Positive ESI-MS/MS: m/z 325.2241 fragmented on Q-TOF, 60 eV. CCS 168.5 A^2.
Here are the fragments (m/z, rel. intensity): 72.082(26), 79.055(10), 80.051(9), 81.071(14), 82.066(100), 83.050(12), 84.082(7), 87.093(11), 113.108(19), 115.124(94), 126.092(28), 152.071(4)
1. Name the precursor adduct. [M+H]+
2. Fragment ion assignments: 126.092 C7H12NO+, 115.124 C6H15N2+, 82.066 C5H8N+
3. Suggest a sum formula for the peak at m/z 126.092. C7H12NO+
4. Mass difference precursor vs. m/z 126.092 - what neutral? C9H17N3O2
5. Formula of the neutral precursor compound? C16H28N4O3
6. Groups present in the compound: amide; tertiary amine; piperidine; piperazine
7. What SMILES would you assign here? CCN1CCN(C(=O)CC2CCN(C(=O)CC(N)=O)CC2)CC1
